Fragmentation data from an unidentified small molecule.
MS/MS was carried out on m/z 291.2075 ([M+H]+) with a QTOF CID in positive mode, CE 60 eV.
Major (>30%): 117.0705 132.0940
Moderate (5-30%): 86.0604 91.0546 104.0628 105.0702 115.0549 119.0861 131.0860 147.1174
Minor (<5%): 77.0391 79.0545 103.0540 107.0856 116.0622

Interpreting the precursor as [M+H]+ gives M = 291.2075 - 1.0073, i.e. 290.2002 Da.
How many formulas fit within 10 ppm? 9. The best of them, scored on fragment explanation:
C17H26N2O2 +2.7 ppm, 100%
C10H23FN8O +8.1 ppm, 34%
C12H24F2N6 -9.7 ppm, 23%
Given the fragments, C17H26N2O2 is the most plausible formula (+2.7 ppm; RDBE 6).
Explaining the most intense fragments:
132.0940 C10H12+, loss of C7H15N2O2
119.0861 C9H11+, loss of C8H16N2O2
117.0705 C9H9+, loss of C8H18N2O2
115.0549 C9H7+, loss of C8H20N2O2
105.0702 C8H9+, loss of C9H18N2O2
91.0546 C7H7+, loss of C10H20N2O2; benzyl/tropylium
86.0604 C4H8NO+, loss of C13H19NO
Taken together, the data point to CN(Cc1ccc(C(C)(C)C)cc1)C(=O)C1COCCN1 (C17H26N2O2).
